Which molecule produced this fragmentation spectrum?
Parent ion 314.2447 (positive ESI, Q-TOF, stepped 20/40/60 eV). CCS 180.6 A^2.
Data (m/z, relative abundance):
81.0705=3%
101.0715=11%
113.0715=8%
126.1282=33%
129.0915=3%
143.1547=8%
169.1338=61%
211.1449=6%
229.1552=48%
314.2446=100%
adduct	[M+H]+
neutral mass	313.2365
precursor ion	C16H32N3O3+
fragments	229.1552 C11H21N2O3+, 169.1338 C9H17N2O+, 126.1282 C8H16N+
neutral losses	C5H11N (piperidine) to 229.1552
formula	C16H31N3O3
rdbe	3
smiles	CC(CN1CCCCC1)NC(=O)NCC1(CO)CCOCC1
